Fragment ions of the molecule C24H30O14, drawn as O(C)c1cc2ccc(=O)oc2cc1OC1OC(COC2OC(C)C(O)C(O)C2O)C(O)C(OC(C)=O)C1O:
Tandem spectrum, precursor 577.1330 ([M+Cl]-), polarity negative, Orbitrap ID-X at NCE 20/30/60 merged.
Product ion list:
mz,intensity
87.0085,28
148.0164,4
158.9781,3
171.1392,5
176.0113,54
177.0186,2
191.0344,100
199.1337,2
261.1331,43
